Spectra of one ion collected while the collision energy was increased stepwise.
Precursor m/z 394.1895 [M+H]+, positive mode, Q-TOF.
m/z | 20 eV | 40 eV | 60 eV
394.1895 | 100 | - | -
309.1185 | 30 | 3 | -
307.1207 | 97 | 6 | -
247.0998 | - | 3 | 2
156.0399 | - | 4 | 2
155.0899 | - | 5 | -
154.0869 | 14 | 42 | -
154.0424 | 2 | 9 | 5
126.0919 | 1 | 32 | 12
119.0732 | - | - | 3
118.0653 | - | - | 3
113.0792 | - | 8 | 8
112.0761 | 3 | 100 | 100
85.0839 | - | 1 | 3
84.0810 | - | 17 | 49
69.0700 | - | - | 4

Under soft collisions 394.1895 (C20H29ClN3O3+) leads; under hard collisions 112.0761 (C6H10NO+) leads.
State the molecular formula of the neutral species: C20H28ClN3O3. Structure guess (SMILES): CC(=O)N1CCCC(C(=O)NCC(c2ccccc2Cl)N2CCOCC2)C1.
